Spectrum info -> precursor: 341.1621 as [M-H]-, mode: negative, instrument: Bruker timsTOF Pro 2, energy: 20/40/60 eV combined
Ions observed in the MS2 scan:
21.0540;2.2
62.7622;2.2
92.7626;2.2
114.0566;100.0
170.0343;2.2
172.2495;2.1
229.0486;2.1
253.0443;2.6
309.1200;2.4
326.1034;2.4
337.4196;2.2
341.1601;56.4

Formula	C18H22N4O3
Smiles	CCc1c(NC(=O)NC2CC(C(=O)O)C2)cnn1-c1ccccc1C
